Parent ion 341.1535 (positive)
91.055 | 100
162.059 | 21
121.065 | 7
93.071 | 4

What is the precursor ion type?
[M+H]+
Which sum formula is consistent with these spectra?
C16H24N2O4S
Peak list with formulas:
162.059 C6H12NO2S+; 121.065 C8H9O+; 93.071 C7H9+; 91.055 C7H7+
Functional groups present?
amide, sulfone, methoxy, tertiary amine, benzene ring
Structure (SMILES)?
COc1ccccc1CN(C)C(=O)CN(C)C1CCS(=O)(=O)C1
Which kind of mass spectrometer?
Bruker timsTOF Pro 2
Energy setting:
60 eV
CCS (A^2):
177.9
